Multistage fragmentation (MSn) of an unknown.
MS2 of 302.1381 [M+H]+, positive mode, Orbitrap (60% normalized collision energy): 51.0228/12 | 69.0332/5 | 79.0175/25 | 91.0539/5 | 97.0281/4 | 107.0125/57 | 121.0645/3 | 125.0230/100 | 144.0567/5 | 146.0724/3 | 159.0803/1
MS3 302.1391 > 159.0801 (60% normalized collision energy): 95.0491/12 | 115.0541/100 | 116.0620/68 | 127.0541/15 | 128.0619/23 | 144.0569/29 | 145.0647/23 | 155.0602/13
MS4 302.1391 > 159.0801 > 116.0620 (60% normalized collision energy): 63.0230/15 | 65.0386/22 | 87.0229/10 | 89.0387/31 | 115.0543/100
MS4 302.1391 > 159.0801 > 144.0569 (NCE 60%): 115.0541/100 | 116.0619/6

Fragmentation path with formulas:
C17H20NO4+ -(C6H9NO3)-> C11H11O+ -(C2H3O)-> C9H8+
C17H20NO4+ -(C6H9NO3)-> C11H11O+ -(CH3)-> C10H8O+
- Formula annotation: C17H19NO4
- Give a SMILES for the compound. COc1cccc(C2CCCN2Cc2cc(C(=O)O)co2)c1
